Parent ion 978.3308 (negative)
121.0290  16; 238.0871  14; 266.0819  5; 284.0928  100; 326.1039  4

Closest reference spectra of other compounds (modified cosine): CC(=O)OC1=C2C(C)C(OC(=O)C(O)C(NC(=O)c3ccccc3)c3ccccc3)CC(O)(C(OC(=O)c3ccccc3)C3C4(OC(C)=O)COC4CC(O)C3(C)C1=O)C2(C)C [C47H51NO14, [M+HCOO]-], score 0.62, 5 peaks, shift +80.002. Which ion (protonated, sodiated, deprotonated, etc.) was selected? [M+Cl]-. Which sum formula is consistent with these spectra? C50H57NO17. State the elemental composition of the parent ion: C50H57ClNO17-. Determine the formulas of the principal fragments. 284.0928 C16H14NO4-, 266.0819 C16H12NO3-, 238.0871 C15H12NO2-, 121.0290 C7H5O2-. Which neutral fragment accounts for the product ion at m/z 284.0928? C34H43ClO13. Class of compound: Prenol lipids. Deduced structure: CC(=O)OC12COC1CC(OC1OCC(O)C(O)C1O)C1(C)C(=O)C(O)C3=C(C)C(OC(=O)C(O)C(NC(=O)c4ccccc4)c4ccccc4)CC(O)(C(OC(=O)c4ccccc4)C21)C3(C)C. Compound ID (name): 10-Deacetyl-7-xylosyl Paclitaxel. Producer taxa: Taxus cuspidata, Taxus baccata, Taxus wallichiana. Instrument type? Orbitrap ID-X. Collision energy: 20% (normalized).
